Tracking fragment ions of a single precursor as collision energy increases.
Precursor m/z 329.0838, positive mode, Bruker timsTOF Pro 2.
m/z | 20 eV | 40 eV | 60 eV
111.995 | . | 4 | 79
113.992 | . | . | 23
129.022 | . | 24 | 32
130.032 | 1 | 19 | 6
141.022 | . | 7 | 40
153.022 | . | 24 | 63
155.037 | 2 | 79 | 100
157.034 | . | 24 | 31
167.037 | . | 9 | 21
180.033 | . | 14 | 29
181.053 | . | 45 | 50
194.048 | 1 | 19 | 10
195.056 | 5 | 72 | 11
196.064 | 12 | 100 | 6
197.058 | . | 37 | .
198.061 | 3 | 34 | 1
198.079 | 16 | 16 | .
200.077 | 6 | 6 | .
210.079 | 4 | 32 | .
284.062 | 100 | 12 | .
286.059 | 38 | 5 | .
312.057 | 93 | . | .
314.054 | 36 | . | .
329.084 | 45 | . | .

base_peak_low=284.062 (C12H15ClN3OS+); base_peak_high=155.037 (C7H8ClN2+)
{"adduct": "[M+H]+", "fragments": "312.057 C13H15ClN3O2S+; 284.062 C12H15ClN3OS+; 210.079 C10H13ClN3+; 198.079 C9H13ClN3+; 196.064 C9H11ClN3+; 194.048 C9H9ClN3+; 181.053 C9H10ClN2+; 180.033 C8H7ClN3+", "formula": "C13H17ClN4O2S", "smiles": "C1CN(c2ccc(Cl)cn2)CCN1C(=O)CSCC(N)=O"}
